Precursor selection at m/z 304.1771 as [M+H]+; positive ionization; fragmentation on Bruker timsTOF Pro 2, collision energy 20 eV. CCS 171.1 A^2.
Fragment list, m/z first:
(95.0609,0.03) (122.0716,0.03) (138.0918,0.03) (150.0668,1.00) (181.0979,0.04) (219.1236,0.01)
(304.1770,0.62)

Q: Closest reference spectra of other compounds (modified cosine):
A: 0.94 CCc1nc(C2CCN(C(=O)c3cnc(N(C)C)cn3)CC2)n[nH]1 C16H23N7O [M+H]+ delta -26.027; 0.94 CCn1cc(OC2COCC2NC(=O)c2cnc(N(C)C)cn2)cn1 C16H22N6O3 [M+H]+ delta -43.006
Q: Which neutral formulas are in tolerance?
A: C15H21N5O2 (+1.0 ppm), C12H25ClF3N3 (+3.0 ppm), C13H26N3O3P (-4.5 ppm), C14H26ClN3O2 (-5.1 ppm), C9H23F2N5O4 (-6.6 ppm); 14 CHNOPSFCl formulas within 10 ppm
Q: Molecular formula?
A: C15H21N5O2
Q: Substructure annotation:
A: amide, lactam, pyrrolidine
Q: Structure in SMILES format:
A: CN(C)c1cnc(C(=O)N2CCC(N3CCCC3=O)C2)cn1
Q: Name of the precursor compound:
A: 1'-[5-(dimethylamino)pyrazine-2-carbonyl]-[1,3'-bipyrrolidin]-2-one
